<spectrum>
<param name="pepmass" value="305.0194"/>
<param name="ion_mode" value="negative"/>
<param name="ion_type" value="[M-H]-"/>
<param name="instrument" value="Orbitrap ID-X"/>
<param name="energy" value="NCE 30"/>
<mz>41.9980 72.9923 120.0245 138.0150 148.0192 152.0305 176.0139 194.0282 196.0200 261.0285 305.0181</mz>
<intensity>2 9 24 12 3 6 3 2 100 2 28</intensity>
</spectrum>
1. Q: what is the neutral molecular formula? C14H8F2N2O2S
2. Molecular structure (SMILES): O=C(Nc1cc(-c2ccsc2)no1)c1ccc(F)c(F)c1
